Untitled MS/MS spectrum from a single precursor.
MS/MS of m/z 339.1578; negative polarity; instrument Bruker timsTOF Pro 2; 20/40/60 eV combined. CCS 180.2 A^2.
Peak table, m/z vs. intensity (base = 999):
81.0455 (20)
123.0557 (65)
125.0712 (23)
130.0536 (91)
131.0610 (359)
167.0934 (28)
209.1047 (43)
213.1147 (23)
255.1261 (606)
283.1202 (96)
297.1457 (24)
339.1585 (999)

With [M-H]- as the ion type, we get M = 339.1578 + 1.0073 = 340.1651.
Formula: C17H20N6O2, +0.9 ppm, RDBE 11 (one of 48 candidates at 10 ppm).
Observed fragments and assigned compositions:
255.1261 C14H15N4O-, loss of C3H4N2O
209.1047 C9H13N4O2-, loss of C8H6N2
131.0610 C8H7N2-, loss of C9H12N4O2
130.0536 C8H6N2-, loss of C9H13N4O2
123.0557 C6H7N2O-, loss of C11H12N4O
Annotation: CC(=O)NC1(c2nc(C)no2)CCN(Cc2ccc3cn[nH]c3c2)C1, C17H20N6O2
Isomeric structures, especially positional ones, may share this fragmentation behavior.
